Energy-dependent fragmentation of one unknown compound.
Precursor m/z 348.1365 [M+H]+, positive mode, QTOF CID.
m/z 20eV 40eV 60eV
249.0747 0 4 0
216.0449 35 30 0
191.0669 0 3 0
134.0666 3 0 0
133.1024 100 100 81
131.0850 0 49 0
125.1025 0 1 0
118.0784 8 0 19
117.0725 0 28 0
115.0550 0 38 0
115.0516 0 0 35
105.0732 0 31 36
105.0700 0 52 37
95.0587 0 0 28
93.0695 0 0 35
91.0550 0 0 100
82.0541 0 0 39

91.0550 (C7H7+) becomes the base peak at high energy, while 133.1024 (C10H13+) holds that role at low energy.
Determine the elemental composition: C17H21N3O3S. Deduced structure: Cc1ccc(C(C)NC(=O)Nc2cc(S(C)(=O)=O)ccn2)cc1C.
